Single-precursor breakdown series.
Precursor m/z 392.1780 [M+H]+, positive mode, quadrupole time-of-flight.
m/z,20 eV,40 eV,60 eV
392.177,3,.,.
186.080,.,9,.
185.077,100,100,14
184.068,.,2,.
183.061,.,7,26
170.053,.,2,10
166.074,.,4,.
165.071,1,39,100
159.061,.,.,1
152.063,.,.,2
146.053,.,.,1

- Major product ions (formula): 185.077 C13H10F+, 183.061 C13H8F+
- Neutral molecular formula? C23H22FN3O2
- Predicted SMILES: O=C(NC(c1ccccc1)c1ccc(F)cc1)c1cc(N2CCOCC2)ccn1
